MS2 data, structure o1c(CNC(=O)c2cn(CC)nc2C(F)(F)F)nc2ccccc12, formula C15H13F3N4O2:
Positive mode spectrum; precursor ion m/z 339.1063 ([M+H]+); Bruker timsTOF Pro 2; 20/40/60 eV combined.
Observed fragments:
strong (>30%): 163.0122 191.0436
medium (5-30%): 87.0047 132.0453 143.0061 339.1073
Collision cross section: 174.0
